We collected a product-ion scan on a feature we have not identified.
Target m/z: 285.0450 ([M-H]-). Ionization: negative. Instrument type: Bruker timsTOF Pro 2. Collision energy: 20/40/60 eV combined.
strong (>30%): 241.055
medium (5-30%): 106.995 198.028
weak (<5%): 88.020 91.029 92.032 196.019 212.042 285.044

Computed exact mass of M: 286.0524
Parent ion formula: C13H9N4O2S-
Main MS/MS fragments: 241.055 C12H9N4S-
What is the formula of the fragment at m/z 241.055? C12H9N4S-
Observed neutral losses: CO2 (carbon dioxide) to 241.055
Formula: C13H10N4O2S
Determine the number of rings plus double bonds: 11
Which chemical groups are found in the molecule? carboxylic acid; benzene ring; thiazole
SMILES: Cn1nncc1C=Cc1nc2ccc(C(=O)O)cc2s1
